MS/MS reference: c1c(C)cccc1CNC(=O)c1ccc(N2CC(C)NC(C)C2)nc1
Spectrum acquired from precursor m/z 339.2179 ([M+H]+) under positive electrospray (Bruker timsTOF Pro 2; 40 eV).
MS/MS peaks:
94.0660 2
105.0705 20
121.0402 6
133.0767 4
134.0845 3
135.0923 9
145.1019 3
161.0716 4
163.0873 32
190.0984 5
203.1187 5
266.1299 4
280.1452 6
282.1608 100
322.1919 15
Collision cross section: 198.0
